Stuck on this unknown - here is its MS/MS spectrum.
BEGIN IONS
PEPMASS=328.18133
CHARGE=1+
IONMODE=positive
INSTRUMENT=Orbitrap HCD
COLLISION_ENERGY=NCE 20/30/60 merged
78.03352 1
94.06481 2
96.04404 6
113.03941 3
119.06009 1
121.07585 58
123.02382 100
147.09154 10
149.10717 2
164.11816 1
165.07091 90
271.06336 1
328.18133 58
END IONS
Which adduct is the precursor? [M+H]+
Proposed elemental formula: C19H22FN3O
What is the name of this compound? Azaperone
Please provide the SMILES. O=C(CCCN1CCN(c2ccccn2)CC1)c1ccc(F)cc1
